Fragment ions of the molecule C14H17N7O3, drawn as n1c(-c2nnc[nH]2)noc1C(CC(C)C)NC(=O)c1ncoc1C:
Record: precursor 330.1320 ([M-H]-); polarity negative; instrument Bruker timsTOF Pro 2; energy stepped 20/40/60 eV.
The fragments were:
108.031;100, 164.045;8, 221.114;55, 302.139;4, 330.132;56
Ion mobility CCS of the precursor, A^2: 247.0
